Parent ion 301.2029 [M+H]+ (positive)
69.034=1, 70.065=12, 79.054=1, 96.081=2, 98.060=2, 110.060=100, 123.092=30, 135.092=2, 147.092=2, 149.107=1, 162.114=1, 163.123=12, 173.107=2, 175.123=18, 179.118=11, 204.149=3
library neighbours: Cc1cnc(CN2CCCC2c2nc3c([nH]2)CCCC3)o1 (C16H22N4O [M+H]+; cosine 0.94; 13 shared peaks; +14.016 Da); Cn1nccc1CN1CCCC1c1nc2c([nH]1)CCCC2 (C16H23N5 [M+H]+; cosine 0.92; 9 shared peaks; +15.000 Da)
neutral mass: 300.1950
candidate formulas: C17H24N4O (+2.0 ppm), C17H32S2 (+3.6 ppm), C12H24F4N4 (+6.4 ppm); 11 CHNOPSFCl formulas within 10 ppm
formula: C17H24N4O
fragments: 175.123 C11H15N2+; 163.123 C10H15N2+; 123.092 C7H11N2+; 110.060 C6H8NO+; 70.065 C4H8N+
diagnostic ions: 70.065 = pyrrolinium (proline/pyrrolidine immonium)
smiles: Cc1nc(CN2CCCC2c2nc3c([nH]2)CCCC3)oc1C
name: 2-{1-[(4,5-dimethyl-1,3-oxazol-2-yl)methyl]pyrrolidin-2-yl}-4,5,6,7-tetrahydro-1H-1,3-benzodiazole
instrument: Bruker timsTOF Pro 2
collision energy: 40 eV
ccs: 174.1
